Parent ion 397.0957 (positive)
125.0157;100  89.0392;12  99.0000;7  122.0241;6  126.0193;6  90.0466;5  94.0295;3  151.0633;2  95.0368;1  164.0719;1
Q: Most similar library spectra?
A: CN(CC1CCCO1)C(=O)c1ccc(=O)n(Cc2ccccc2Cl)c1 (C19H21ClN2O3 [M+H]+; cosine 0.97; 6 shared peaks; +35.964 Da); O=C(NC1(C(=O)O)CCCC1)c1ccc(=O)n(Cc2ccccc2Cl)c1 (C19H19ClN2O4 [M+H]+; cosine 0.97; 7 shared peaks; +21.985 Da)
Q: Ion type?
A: [M+H]+
Q: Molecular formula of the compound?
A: C21H17ClN2O4
Q: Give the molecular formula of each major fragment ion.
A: 125.0157 C7H6Cl+; 122.0241 C6H4NO2+; 90.0466 C7H6+; 89.0392 C7H5+
Q: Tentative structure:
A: O=C(Nc1cccc2c1OCCO2)c1ccc(=O)n(Cc2ccccc2Cl)c1
Q: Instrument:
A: Bruker timsTOF Pro 2
Q: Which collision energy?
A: 60 eV
Q: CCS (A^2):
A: 192.8
